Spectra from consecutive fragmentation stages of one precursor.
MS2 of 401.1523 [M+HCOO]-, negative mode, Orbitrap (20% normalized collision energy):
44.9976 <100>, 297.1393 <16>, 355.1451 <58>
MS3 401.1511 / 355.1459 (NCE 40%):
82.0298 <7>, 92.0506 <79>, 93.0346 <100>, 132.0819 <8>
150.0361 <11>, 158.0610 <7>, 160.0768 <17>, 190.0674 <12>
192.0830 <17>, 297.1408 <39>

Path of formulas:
C21H22FN2O5-, minus CH2O2 gives C20H20FN2O3-
{"formula": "C20H21FN2O3", "smiles": "c1ccccc1OCC(=O)NCC1CC(=O)N(Cc2ccc(F)cc2)C1"}
